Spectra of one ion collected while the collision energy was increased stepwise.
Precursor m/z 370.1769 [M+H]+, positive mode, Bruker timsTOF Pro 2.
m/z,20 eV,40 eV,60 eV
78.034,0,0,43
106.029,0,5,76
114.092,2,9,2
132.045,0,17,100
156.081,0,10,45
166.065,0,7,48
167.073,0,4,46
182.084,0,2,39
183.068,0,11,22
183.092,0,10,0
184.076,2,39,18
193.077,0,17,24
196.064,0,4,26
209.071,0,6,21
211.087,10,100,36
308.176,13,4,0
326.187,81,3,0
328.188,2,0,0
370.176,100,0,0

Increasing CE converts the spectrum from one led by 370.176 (C20H24N3O4+) to one led by 132.045 (C8H6NO+).
FRAGMENTS: 326.187 C19H24N3O2+, 308.176 C19H22N3O+, 211.087 C13H11N2O+, 209.071 C13H9N2O+, 196.064 C12H8N2O+, 193.077 C13H9N2+, 184.076 C12H10NO+, 183.068 C12H9NO+
FORMULA: C20H23N3O4
SMILES: O=C(Nc1cccc(CN2CCC(CO)CC2)c1)c1ccc(C(=O)O)nc1
